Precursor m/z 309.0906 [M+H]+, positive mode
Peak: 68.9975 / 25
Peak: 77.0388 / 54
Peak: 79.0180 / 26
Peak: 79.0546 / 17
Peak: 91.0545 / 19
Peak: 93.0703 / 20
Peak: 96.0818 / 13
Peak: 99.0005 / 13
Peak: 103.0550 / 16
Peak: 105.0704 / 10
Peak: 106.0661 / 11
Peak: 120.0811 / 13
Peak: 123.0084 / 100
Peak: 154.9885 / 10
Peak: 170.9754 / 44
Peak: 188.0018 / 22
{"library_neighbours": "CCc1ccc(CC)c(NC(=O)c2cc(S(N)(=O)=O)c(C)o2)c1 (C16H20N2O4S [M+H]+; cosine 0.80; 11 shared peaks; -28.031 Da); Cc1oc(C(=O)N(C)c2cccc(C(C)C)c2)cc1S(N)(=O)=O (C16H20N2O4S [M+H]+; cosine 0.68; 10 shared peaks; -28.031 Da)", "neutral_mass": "308.0831", "formula": "C14H16N2O4S", "smiles": "CCc1ccc(NC(=O)c2cc(S(N)(=O)=O)c(C)o2)cc1", "instrument": "Bruker timsTOF Pro 2", "collision_energy": "60 eV", "ccs": "177.4"}
